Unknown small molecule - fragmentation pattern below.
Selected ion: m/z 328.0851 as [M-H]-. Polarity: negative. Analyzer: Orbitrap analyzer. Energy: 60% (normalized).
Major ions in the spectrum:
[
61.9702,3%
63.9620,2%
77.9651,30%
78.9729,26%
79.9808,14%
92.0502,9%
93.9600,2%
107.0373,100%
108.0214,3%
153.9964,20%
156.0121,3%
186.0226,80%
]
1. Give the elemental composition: C14H19NO6S
2. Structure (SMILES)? COc1ccccc1S(=O)(=O)NCC1(C(=O)O)CCOCC1
